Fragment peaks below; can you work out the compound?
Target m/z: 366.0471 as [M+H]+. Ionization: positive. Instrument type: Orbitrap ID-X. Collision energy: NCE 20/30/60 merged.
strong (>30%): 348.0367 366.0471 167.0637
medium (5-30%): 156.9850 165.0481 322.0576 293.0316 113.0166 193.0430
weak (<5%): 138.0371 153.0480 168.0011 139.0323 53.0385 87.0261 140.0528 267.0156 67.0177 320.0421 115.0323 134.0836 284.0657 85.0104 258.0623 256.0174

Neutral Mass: 365.0401
Formula: C16H13ClFN3O2S
Rdbe: 11
Smiles: Cc1nc2sc(C)c(C)n2c(=O)c1NC(=O)c1c(F)cccc1Cl
